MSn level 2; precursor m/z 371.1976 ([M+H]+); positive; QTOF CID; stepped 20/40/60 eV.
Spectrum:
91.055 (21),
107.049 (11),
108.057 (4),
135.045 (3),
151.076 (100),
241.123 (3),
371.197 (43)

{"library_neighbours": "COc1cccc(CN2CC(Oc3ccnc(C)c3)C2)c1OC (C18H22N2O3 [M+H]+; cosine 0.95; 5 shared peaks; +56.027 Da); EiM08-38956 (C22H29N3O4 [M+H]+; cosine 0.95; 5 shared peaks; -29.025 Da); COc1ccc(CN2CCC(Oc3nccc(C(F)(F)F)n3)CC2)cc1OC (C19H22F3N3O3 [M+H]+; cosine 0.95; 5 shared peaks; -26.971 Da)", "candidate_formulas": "C18H33ClF2OS (-1.5 ppm), C13H28ClFN6O3 (+2.1 ppm), C21H26N2O4 (+2.9 ppm), C21H27ClN4 (-5.7 ppm), C15H35N2O2PS2 (+6.9 ppm); 60 CHNOPSFCl formulas within 10 ppm", "formula": "C21H26N2O4", "rdbe": "10", "smiles": "COc1ccc(CNC(=O)C2(O)CCN(Cc3ccccc3)C2)cc1OC"}
